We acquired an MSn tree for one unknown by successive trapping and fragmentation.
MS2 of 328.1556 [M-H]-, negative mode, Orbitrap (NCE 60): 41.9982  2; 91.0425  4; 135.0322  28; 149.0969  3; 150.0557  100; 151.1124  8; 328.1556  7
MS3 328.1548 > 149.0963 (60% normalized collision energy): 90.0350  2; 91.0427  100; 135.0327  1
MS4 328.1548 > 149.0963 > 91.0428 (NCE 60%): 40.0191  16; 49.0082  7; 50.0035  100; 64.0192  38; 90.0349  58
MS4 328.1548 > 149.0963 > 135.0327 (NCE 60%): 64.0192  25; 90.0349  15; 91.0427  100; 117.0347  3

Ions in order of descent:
C19H22NO4- -(C9H9NO3)-> C10H13O-
Which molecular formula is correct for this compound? C19H23NO4
Elucidated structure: COC(=O)c1ccc(NC(=O)C23CCC(C)(C(=O)C2)C3(C)C)cc1
